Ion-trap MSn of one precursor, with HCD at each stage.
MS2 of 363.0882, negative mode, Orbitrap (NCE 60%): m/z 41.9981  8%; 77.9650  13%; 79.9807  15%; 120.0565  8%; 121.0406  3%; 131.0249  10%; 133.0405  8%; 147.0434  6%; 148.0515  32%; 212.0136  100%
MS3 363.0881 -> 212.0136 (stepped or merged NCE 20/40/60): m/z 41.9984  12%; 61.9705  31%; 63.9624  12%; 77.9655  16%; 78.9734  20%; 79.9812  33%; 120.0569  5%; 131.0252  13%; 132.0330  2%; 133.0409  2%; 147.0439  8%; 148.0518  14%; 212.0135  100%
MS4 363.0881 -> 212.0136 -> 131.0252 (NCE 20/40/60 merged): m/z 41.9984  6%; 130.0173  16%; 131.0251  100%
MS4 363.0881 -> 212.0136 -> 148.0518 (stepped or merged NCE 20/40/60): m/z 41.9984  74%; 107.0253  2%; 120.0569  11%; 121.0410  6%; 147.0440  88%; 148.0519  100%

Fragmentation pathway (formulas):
C14H15N6O4S- -(C7H9N3O)-> C7H6N3O3S- -(H3NO2S)-> C7H3N2O-
C14H15N6O4S- -(C7H9N3O)-> C7H6N3O3S- -(O2S)-> C7H6N3O-
- Ionized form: [M-H]-
- Assigned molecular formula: C14H16N6O4S
- Write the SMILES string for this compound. O=c1[nH]c2ccc(S(=O)(=O)NCc3nc(C4CCCO4)n[nH]3)cc2[nH]1
